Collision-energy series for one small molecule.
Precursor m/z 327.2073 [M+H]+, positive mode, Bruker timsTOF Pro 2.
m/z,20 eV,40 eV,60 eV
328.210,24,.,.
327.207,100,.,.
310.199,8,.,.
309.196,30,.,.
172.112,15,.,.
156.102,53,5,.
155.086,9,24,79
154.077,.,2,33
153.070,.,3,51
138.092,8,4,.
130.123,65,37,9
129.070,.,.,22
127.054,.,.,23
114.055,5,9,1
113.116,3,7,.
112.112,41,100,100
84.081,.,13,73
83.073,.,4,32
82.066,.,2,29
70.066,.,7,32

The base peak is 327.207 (C20H27N2O2+) when the collision energy is low and 112.112 (C7H14N+) when it is high.
Question: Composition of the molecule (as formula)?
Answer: C20H26N2O2
Question: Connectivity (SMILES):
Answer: CC(O)C1CCCN(C(=O)NCCc2ccc3ccccc3c2)C1
Question: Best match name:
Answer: 3-(1-hydroxyethyl)-N-[2-(naphthalen-2-yl)ethyl]piperidine-1-carboxamide
